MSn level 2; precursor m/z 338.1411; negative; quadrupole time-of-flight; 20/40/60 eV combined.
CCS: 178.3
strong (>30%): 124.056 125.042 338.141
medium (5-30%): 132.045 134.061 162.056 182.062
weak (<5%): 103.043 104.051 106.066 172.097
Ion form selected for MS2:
[M-H]-
Deduce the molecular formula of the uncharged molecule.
C17H22FNO5
PRECURSOR_FORMULA:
C17H21FNO5-
Resolved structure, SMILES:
Cc1ccc(F)c(OCC(=O)NCC(C(=O)O)C2CCOCC2)c1
